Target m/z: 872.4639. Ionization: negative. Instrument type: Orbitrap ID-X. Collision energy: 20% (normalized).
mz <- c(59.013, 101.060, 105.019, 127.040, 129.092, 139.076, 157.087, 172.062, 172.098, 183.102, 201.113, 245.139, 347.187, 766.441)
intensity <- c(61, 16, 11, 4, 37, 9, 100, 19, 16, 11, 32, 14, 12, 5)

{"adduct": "[M+HCOO]-", "fragments": "347.187 C20H27O5-, 245.139 C12H21O5-, 201.113 C10H17O4-, 172.098 C8H14NO3-, 157.087 C8H13O3-, 129.092 C7H13O2-, 101.060 C5H9O2-, 59.013 C2H3O2-", "formula": "C42H69NO15", "groups": "ester; lactone; aldehyde; alcohol; methoxy; tertiary amine", "smiles": "COC1C(OC(C)=O)CC(=O)OC(C)CC=CC=CC(O)C(C)CC(CC=O)C1OC1OC(C)C(OC2CC(C)(O)C(OC(=O)CC(C)C)C(C)O2)C(N(C)C)C1O", "name": "josamycin"}
